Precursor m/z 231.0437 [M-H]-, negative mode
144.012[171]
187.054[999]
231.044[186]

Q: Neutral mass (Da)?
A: 232.0518
Q: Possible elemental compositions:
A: C11H9ClN4 (-2.6 ppm), C8H12N2O4S (-3.5 ppm), C9H13O5P (+3.9 ppm); 15 CHNOPSFCl formulas within 5 ppm
Q: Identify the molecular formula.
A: C8H12N2O4S
Q: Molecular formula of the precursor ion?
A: C8H11N2O4S-
Q: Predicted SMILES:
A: CN(C)S(=O)(=O)c1cc(C(=O)O)n(C)c1
Q: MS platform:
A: Orbitrap ID-X
Q: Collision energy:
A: NCE 15
